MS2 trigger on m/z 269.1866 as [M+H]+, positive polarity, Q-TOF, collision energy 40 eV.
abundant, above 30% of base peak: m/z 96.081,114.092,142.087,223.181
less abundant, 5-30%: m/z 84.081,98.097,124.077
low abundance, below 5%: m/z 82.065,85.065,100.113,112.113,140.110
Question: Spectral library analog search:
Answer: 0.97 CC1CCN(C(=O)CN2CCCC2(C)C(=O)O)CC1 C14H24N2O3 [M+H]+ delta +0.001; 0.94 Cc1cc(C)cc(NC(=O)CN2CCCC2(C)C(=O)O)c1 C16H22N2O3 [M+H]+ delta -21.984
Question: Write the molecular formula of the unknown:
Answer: C14H24N2O3
Question: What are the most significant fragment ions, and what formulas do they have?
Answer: 142.087 C7H12NO2+; 114.092 C6H12NO+; 96.081 C6H10N+
Question: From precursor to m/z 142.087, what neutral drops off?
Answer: C7H13NO
Question: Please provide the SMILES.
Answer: CC1(C(=O)O)CCCN1CC(=O)N1CCCCCC1
Question: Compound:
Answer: 1-[2-(azepan-1-yl)-2-oxoethyl]-2-methylpyrrolidine-2-carboxylic acid
